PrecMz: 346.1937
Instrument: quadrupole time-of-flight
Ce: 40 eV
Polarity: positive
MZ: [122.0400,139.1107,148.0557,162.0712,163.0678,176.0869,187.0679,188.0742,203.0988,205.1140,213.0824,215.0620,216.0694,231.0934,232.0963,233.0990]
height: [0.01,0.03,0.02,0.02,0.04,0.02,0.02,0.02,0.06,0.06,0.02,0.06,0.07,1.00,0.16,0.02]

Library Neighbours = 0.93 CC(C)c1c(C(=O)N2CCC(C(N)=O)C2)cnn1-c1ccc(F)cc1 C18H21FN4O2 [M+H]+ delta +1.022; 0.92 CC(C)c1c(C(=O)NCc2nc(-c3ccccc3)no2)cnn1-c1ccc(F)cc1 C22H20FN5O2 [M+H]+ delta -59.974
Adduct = [M+H]+
Formula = C19H24FN3O2
Fragments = 231.0934 C13H12FN2O+, 216.0694 C12H9FN2O+, 215.0620 C12H8FN2O+, 205.1140 C12H14FN2+, 203.0988 C12H12FN2+, 163.0678 C9H8FN2+
Groups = amide, benzene ring, pyrazole, aryl fluoride
Smiles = c1(-n2ncc(C(=O)NCC3CCCOC3)c2C(C)C)ccc(F)cc1
